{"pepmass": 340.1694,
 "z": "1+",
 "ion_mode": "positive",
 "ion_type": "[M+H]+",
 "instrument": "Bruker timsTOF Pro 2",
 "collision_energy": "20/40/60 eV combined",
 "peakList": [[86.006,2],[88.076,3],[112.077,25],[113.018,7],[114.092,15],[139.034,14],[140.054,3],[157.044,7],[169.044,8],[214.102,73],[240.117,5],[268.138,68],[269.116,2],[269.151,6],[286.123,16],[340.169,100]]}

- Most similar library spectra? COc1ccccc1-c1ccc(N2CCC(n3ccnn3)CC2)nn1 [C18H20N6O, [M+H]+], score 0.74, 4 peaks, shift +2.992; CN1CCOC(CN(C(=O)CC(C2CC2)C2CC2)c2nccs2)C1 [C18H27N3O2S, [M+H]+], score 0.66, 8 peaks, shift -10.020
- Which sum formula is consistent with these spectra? C16H25N3O3S
- Give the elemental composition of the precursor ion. C16H26N3O3S+
- What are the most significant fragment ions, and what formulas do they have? 286.123 C12H20N3O3S+, 214.102 C9H16N3OS+, 139.034 C6H7N2S+, 114.092 C6H12NO+, 112.077 C6H10NO+
- So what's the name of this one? 2-(cyclopropylmethoxy)-N-[(4-methylmorpholin-2-yl)methyl]-N-(1,3-thiazol-2-yl)propanamide
- Identify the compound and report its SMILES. CC(OCC1CC1)C(=O)N(CC1CN(C)CCO1)c1nccs1
